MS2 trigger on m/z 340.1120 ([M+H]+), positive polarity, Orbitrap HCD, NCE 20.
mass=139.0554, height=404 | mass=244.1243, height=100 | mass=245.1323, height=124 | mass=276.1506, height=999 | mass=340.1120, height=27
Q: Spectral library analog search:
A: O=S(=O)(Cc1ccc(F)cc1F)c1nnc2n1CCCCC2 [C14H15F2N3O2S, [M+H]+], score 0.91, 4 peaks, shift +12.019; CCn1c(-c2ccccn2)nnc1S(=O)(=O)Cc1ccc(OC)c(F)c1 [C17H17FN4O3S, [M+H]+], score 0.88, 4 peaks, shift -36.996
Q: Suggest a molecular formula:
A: C15H18FN3O3S
Q: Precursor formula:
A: C15H19FN3O3S+
Q: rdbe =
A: 8
Q: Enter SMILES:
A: COc1ccc(CS(=O)(=O)c2nnc3n2CCCCC3)cc1F
Q: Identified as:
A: 3-[(3-fluoro-4-methoxyphenyl)methanesulfonyl]-5H,6H,7H,8H,9H-[1,2,4]triazolo[4,3-a]azepine
